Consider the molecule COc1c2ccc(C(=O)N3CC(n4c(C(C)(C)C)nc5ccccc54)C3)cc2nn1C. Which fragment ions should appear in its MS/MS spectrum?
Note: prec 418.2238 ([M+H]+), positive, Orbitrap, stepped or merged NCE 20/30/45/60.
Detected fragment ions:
100.075:22 120.044:25 146.047:42 161.071:121[C9H9N2O+] 174.042:206 179.081:74 189.066:999[C10H9N2O2+] 403.201:39[C23H25N5O2+] 418.224:630[C24H28N5O2+]
